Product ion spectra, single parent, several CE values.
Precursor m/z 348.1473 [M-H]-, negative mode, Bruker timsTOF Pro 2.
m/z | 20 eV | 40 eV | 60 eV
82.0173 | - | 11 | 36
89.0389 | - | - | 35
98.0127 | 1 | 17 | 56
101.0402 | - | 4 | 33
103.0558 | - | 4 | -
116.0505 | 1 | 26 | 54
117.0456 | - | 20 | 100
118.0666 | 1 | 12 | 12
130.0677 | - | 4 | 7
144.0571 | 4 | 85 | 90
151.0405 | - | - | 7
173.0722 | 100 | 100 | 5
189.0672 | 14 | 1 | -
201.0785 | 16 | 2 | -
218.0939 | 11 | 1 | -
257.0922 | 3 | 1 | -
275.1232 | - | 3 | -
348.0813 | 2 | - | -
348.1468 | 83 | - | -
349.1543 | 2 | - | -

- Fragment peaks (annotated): 201.0785 C10H9N4O-, 189.0672 C10H9N2O2-, 173.0722 C10H9N2O-, 144.0571 C8H6N3-, 118.0666 C8H8N-, 116.0505 C8H6N-, 101.0402 C8H5-, 89.0389 C7H5-
- What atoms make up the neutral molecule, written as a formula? C19H19N5O2
- Candidate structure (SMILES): NC(=O)C(Cc1ccccc1)NC(=O)Cn1cc(-c2ccccc2)nn1
